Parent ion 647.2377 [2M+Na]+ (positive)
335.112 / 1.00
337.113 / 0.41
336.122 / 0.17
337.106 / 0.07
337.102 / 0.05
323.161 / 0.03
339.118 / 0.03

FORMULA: C15H21ClN2O3
INSTRUMENT: Bruker timsTOF Pro 2
COLLISION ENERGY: 40 eV
CCS: 258.6
